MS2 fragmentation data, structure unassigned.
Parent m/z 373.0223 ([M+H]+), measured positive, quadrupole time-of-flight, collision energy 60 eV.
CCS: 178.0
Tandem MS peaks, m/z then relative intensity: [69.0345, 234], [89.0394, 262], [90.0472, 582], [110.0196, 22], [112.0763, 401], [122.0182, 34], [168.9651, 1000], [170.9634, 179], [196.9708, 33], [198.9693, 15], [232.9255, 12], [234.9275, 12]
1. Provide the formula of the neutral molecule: C14H17BrN2O3S
2. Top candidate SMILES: Cc1cc(Br)ccc1S(=O)(=O)N1CCN(C(=O)C2CC2)C1
